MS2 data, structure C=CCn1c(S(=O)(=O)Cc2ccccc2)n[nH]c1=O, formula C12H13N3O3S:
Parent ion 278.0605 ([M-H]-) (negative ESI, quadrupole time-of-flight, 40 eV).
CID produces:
strong (>30%): 63.9629 [O2S-]
medium (5-30%): 91.0548 [C7H7-] 155.0172 [C7H7O2S-]
weak (<5%): 139.0397
CCS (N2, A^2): 158.4
